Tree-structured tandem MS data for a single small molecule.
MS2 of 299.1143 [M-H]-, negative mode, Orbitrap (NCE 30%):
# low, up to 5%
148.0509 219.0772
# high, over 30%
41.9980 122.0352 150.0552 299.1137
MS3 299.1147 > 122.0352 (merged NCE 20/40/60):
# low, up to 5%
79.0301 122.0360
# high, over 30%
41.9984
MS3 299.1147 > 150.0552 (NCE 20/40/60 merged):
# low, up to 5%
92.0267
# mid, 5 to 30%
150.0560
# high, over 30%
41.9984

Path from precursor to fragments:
C15H15N4O3- -(C10H11NO2)-> C5H4N3O-
C15H15N4O3- -(C7H7N3O)-> C8H8NO2-
1. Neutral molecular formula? C15H16N4O3
2. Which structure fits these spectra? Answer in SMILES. COc1cccc(C(=O)NCCNC(=O)c2cnccn2)c1
